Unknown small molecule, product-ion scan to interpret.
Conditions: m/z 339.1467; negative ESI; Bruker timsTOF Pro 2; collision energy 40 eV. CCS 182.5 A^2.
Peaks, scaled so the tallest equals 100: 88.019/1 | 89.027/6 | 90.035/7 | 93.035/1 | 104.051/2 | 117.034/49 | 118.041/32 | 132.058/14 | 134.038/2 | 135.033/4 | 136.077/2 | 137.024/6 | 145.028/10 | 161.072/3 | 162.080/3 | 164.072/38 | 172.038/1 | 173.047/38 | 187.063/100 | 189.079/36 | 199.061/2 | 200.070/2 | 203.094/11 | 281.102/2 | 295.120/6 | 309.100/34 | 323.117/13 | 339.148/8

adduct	[M-H]-
precursor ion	C18H19N4O3-
fragments	323.117 C17H15N4O3-; 309.100 C16H13N4O3-; 189.079 C9H9N4O-; 187.063 C9H7N4O-; 173.047 C8H5N4O-; 164.072 C9H10NO2-; 118.041 C6H4N3-; 117.034 C8H5O-
formula	C18H20N4O3
smiles	CCN(Cc1ccc(OC)c(OC)c1)C(=O)c1ccc2[nH]nnc2c1
